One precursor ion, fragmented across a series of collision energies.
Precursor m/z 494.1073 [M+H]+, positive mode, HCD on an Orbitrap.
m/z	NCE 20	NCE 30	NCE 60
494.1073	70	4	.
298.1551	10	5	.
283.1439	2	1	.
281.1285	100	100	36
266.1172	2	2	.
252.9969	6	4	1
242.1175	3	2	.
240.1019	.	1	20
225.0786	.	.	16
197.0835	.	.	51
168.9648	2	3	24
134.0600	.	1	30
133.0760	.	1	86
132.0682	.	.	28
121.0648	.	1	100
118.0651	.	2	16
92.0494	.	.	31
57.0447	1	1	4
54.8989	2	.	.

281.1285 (C17H17N2O2+) is most intense at low collision energy but is overtaken by 121.0648 (C8H9O+) at high collision energy.
What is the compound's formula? C25H24BrN3O3. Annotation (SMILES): COc1ccc(CC(=O)Nc2ccc(C(C)=NNC(=O)Cc3ccc(Br)cc3)cc2)cc1.
